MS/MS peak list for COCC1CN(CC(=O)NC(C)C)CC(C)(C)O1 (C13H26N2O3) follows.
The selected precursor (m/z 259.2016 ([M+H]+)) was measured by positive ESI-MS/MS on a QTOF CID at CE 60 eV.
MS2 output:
98.0969 = 100
84.0815 = 95
82.0659 = 23
96.0815 = 18
83.0731 = 17
70.0657 = 17
68.0500 = 11
84.0453 = 9
108.0810 = 8
94.0655 = 7
80.0501 = 6
110.0970 = 6
